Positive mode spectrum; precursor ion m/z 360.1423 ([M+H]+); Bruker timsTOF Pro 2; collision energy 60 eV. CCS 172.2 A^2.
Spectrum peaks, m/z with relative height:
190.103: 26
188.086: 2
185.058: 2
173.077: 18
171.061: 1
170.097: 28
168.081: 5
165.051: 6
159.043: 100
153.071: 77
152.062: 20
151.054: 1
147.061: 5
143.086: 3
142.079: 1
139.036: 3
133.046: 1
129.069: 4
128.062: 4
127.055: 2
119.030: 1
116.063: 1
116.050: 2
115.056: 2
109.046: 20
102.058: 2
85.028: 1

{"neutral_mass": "359.1344", "precursor_ion": "C17H21F3NO4+", "fragments": "190.103 C12H13FN+, 165.051 C10H7F2+, 159.043 C8H6F3+, 147.061 C10H8F+, 128.062 C10H8+", "formula": "C17H20F3NO4", "rdbe": "7", "groups": "carboxylic acid, amide, methoxy, benzene ring, trifluoromethyl", "smiles": "COC(C)(C(=O)O)C(=O)NC1CCCC1c1ccccc1C(F)(F)F"}
